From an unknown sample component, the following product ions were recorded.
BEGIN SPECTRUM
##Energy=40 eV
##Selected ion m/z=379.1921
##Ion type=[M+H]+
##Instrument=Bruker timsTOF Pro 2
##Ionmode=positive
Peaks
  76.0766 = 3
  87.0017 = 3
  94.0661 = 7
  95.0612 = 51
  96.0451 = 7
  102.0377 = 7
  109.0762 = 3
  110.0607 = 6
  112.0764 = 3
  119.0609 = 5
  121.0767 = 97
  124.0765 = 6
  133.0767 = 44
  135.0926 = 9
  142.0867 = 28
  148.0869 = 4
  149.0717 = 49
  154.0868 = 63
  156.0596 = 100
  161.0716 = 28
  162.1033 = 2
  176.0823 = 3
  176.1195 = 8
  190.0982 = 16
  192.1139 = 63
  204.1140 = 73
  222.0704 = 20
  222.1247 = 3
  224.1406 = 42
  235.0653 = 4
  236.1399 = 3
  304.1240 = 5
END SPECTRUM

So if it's [M+H]+, the molecule itself is 379.1921 - 1.0073 = 378.1848 Da.
Taking C17H26N6O2S from the 75 candidates at 10 ppm (+2.7 ppm error, RDBE 8).
Fragment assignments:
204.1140 C11H14N3O+, loss of C6H13N3OS
192.1139 C10H14N3O+, loss of C7H13N3OS
156.0596 C6H10N3S+, loss of C11H17N3O2
154.0868 C8H12NO2+, loss of C9H15N5S
149.0717 C8H9N2O+, loss of C9H18N4OS
121.0767 C7H9N2+, loss of C10H18N4O2S
95.0612 C5H7N2+, loss of C12H20N4O2S
Which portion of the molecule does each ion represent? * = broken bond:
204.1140 *CCN1C(=O)CC(C*)C1c1cnn(C)c1
156.0596 *CNc1nc(C(C)C)ns1
154.0868 *CC1CC(=O)N(CCOC)C1*
95.0612 *C(*)c1cnn(C)c1
We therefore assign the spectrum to COCCN1C(=O)CC(CNc2nc(C(C)C)ns2)C1c1cnn(C)c1, a compound of formula C17H26N6O2S.
